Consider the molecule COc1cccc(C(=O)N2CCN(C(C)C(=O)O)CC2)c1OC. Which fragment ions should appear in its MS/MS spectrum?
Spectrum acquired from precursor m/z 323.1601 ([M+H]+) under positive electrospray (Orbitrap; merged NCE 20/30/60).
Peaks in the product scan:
HIGH [> 30 %] | 122.036, 165.055
MID [5–30 %] | 95.049, 121.028, 168.042, 323.160
LOW [≤ 5 %] | 79.054, 105.044, 109.028, 132.081, 137.023, 150.031
